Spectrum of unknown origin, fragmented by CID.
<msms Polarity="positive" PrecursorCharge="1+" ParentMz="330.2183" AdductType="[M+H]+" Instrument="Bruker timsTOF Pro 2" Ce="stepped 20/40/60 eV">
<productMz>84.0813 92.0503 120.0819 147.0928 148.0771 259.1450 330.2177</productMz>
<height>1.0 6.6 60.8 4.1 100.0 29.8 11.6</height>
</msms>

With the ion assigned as [M+H]+, the free molecule has mass 330.2183 - 1.0073 = 329.2110.
Taking C19H27N3O2 from the 19 candidates at 10 ppm (+2.1 ppm error, RDBE 8).
The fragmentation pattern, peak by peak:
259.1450 C15H19N2O2+, loss of C4H9N
148.0771 C9H10NO+, loss of C10H18N2O
147.0928 C9H11N2+, loss of C10H17NO2
120.0819 C8H10N+, loss of C11H18N2O2
92.0503 C6H6N+, loss of C13H22N2O2
Conclusion: N-(cyclopropylmethyl)-1-[4-(pyridin-2-yl)butanamido]cyclopentane-1-carboxamide, C19H27N3O2, O=C(CCCc1ccccn1)NC1(C(=O)NCC2CC2)CCCC1.
